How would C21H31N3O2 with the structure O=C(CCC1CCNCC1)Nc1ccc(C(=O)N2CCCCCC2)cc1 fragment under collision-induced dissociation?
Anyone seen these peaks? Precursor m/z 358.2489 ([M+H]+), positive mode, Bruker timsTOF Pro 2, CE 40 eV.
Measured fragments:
(219.1497, 43) [C13H19N2O+];(140.1079, 27) [C8H14NO+];(126.0926, 4) [C7H12NO+];(122.0974, 12) [C8H12N+];(120.0452, 100) [C7H6NO+]
(95.0863, 3) [C7H11+];(92.0503, 2) [C6H6N+];(82.0654, 2) [C5H8N+]
CCS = 190.0
